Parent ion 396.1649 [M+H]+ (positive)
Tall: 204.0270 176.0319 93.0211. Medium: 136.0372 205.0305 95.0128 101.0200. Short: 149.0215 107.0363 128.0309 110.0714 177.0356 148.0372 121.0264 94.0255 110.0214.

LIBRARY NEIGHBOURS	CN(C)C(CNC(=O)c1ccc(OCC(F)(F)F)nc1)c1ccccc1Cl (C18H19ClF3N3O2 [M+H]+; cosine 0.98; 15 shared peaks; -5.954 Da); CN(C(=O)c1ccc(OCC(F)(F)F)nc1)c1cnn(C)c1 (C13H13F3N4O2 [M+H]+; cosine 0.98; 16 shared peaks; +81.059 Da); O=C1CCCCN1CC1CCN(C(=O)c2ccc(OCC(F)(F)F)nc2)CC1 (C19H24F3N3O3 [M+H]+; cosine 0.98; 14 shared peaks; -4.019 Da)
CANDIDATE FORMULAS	C17H27F2NO5S (-0.4 ppm), C14H30N5O2PS2 (-0.6 ppm), C18H20F3N5O2 (+1.8 ppm), C13H27ClN7O3P (-6.4 ppm), C17H26N5O2PS (+7.9 ppm); 103 CHNOPSFCl formulas within 10 ppm
FORMULA	C18H20F3N5O2
SMILES	O=C(c1ccc(OCC(F)(F)F)nc1)N1CCC(c2nnc3n2CCC3)CC1
INSTRUMENT	Bruker timsTOF Pro 2
COLLISION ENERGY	60 eV
CCS	194.3
